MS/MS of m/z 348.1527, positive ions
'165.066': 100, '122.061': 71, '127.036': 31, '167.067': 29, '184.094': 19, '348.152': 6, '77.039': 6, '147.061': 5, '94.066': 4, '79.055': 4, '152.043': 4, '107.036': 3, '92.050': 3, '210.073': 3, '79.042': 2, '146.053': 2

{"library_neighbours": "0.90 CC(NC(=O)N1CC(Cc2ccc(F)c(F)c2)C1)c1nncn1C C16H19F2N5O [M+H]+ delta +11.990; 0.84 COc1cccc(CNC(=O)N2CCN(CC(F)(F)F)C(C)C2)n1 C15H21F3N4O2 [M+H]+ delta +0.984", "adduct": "[M+H]+", "neutral_mass": "347.1445", "formula": "C18H19F2N3O2", "fragments": "184.094 C10H12F2N+; 167.067 C10H9F2+; 165.066 C8H9N2O2+; 127.036 C7H5F2+; 77.039 C6H5+", "diagnostic_ions": "77.039 = phenyl", "smiles": "c1c(C2CCCN2C(=O)NCc2cccc(OC)n2)ccc(F)c1F", "name": "2-(3,4-difluorophenyl)-N-[(6-methoxypyridin-2-yl)methyl]pyrrolidine-1-carboxamide", "instrument": "Bruker timsTOF Pro 2", "collision_energy": "stepped 20/40/60 eV", "ccs": "177.5"}
